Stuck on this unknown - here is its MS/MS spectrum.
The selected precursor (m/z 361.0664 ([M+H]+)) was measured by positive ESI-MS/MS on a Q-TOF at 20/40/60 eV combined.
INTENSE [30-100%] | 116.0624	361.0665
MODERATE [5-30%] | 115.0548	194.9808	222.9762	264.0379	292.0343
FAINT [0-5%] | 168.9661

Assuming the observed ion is [M+H]+, M is 361.0664 - 1.0073 = 360.0591 Da.
Elemental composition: C16H17BrN4O, +1.5 ppm, RDBE 10.
Explaining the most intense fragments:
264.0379 C13H15BrN+, loss of C3H3N3O
222.9762 C10H8BrO+, loss of C6H10N4
194.9808 C9H8Br+, loss of C7H10N4O
116.0624 C9H8+, loss of C7H10BrN4O
115.0548 C9H7+, loss of C7H11BrN4O
For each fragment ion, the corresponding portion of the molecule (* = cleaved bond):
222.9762 *C(=O)C1(c2ccc(Br)cc2)CC1
194.9808 *C1(c2ccc(Br)cc2)CC1
116.0624 *c1ccc(C2(*)CC2)cc1
115.0548 *c1ccc(C2(*)CC2)cc1
Candidate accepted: O=C(N1CCC(n2cncn2)C1)C1(c2ccc(Br)cc2)CC1, C16H17BrN4O.
